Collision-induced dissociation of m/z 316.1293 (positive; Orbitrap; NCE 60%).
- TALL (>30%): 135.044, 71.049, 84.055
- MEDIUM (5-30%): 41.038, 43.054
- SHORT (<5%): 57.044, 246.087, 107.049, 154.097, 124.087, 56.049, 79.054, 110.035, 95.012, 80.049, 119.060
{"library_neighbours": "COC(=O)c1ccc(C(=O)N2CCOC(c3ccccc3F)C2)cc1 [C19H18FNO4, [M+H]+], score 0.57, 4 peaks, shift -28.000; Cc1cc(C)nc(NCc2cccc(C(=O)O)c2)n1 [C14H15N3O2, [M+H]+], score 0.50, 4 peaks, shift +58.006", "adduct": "[M+H]+", "neutral_mass": "315.1219", "formula": "C16H17N3O4", "fragments": "135.044 C8H7O2+; 84.055 C3H6N3+; 71.049 C4H7O+; 43.054 C3H7+; 41.038 C3H5+", "smiles": "O=C(Cc1ccc2c(c1)OCO2)Nc1cnn(C2CCOC2)c1"}
